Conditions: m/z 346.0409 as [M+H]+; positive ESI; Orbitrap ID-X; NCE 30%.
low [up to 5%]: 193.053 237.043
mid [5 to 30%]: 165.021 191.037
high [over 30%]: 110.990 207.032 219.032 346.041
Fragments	219.032 C11H8ClN2O+; 207.032 C10H8ClN2O+; 191.037 C10H8ClN2+; 165.021 C8H6ClN2+; 110.990 C5H3OS+
Formula	C16H12ClN3O2S
Rdbe	12
Groups	amide; pyridine; thiophene; pyrimidine; aryl chloride
Smiles	O=C(c1ccsc1)N1CCc2nc3ccc(Cl)cn3c(=O)c2C1
